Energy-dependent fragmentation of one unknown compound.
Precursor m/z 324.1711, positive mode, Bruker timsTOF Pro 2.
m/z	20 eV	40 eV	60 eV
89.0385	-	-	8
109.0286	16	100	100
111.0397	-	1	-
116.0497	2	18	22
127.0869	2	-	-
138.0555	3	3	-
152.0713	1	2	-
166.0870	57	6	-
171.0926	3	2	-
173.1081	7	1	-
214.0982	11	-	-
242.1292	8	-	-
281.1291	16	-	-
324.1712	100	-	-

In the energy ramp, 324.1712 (C19H22N3O2+) starts as the base peak and 109.0286 (C6H5O2+) ends as it.
adduct	[M+H]+
fragments	281.1291 C17H17N2O2+, 214.0982 C12H12N3O+, 166.0870 C9H12NO2+, 116.0497 C8H6N+, 109.0286 C6H5O2+
formula	C19H21N3O2
smiles	Cc1ccc(C(=O)N2CCCN(Cc3ccc(C#N)cc3)CC2)o1
